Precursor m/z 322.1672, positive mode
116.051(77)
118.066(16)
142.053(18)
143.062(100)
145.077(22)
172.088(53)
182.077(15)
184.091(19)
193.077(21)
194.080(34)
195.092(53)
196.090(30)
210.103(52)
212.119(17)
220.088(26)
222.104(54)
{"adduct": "[M+H]+", "neutral_mass": "321.1590", "candidate_formulas": "C15H20FN5O2 (-0.6 ppm), C18H19N5O (+3.0 ppm), C10H23F4N5S (-3.4 ppm); 25 CHNOPSFCl formulas within 10 ppm", "formula": "C18H19N5O", "smiles": "N#Cc1cc2c(nc1N1CCC(c3nc(C4CC4)no3)C1)CCC2", "instrument": "Bruker timsTOF Pro 2", "collision_energy": "60 eV", "ccs": "178.1"}
